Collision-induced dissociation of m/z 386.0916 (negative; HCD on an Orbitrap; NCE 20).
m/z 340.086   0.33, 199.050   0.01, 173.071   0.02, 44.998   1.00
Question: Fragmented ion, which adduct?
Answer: [M+HCOO]-
Question: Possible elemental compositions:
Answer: C18H16ClN3O2 (+0.9 ppm), C10H20ClN5O4S (+2.8 ppm), C10H14F3N5O5 (-3.8 ppm); 38 CHNOPSFCl formulas within 5 ppm
Question: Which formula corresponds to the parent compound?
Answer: C18H16ClN3O2
Question: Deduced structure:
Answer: O=C(NCc1ccc(Cl)cc1)NCc1ccc(-c2ccoc2)nc1
